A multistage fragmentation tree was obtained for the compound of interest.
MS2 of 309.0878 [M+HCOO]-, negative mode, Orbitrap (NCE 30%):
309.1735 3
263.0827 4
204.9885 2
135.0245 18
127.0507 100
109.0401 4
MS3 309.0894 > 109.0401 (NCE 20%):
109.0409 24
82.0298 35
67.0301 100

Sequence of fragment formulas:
C14H14FN2O5- -(C9H9FO4)-> C5H5N2O-
- Molecular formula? C13H13FN2O3
- In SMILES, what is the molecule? O=C1CCC(NC(=O)Cc2ccc(F)cc2)C(=O)N1
